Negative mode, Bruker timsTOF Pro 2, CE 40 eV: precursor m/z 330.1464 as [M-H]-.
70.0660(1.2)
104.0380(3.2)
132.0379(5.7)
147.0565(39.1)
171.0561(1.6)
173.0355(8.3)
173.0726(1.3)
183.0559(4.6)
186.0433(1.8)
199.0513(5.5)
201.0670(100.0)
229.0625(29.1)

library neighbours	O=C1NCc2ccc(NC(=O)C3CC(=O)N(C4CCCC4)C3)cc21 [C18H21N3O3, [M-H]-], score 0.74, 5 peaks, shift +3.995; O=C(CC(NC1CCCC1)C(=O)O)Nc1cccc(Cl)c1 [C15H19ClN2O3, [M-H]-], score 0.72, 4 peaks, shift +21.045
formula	C17H21N3O4
smiles	Cc1nc2cc(NC(=O)CCC(=O)N3CCCOCC3)ccc2o1
